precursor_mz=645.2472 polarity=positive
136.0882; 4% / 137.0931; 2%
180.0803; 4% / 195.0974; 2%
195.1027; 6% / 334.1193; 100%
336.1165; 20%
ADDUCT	[2M+Na]+
FORMULA	C16H22ClNO3
SMILES	COc1cc(Cl)ccc1C(=O)N1CCC(O)CC(C)(C)C1
INSTRUMENT	Bruker timsTOF Pro 2
COLLISION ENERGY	60 eV
CCS	250.8
